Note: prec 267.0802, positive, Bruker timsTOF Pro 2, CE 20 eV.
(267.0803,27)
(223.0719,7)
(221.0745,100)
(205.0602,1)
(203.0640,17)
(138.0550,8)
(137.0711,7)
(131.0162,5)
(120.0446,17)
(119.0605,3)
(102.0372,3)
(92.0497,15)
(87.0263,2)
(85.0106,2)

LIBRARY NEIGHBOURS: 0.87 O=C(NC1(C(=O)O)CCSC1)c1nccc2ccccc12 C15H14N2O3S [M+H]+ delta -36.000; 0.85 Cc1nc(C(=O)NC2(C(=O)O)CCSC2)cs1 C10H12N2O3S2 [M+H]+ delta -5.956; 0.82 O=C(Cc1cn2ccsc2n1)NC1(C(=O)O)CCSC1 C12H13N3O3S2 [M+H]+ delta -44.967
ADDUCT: [M+H]+
FORMULA: C12H14N2O3S
NEUTRAL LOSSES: CH2O2 (formic acid (or H2O + CO)) to 221.0745
SMILES: Cc1cccc(C(=O)NC2(C(=O)O)CCSC2)n1
